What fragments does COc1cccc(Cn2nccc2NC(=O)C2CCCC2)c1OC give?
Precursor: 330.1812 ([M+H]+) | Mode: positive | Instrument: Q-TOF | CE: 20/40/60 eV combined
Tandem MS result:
91.055=0.18 [C7H7+] 121.066=0.03 [C8H9O+] 123.081=0.02 [C8H11O+] 135.045=0.31 [C8H7O2+] 136.053=1.00 151.077=0.71 [C9H11O2+] 234.125=0.07 [C12H16N3O2+] 330.182=0.08 [C18H24N3O3+]
